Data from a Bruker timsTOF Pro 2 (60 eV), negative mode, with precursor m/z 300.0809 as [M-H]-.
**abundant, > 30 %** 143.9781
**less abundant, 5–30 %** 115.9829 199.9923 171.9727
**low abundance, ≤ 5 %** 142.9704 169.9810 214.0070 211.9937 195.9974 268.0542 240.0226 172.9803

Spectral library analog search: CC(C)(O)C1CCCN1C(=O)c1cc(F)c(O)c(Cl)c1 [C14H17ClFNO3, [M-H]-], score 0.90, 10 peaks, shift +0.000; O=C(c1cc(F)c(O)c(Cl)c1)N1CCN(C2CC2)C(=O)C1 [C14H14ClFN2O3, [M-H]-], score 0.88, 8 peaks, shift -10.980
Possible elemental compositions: C14H17ClFNO3 (+0.3 ppm), C8H18ClFN5O2P (+3.7 ppm), C9H21Cl2N5S (-4.3 ppm); 44 CHNOPSFCl formulas within 10 ppm
Anyone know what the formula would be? C14H17ClFNO3
Which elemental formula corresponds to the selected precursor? C14H16ClFNO3-
Note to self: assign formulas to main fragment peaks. 199.9923 C8H4ClFNO2-, 169.9810 C7H2ClFNO-, 143.9781 C6H2ClFO-, 142.9704 C6HClFO-, 115.9829 C5H2ClF-
SMILES: C1(OC)CN(C(=O)c2cc(F)c(O)c(Cl)c2)CCC1C
Compound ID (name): 2-chloro-6-fluoro-4-(3-methoxy-4-methylpiperidine-1-carbonyl)phenol
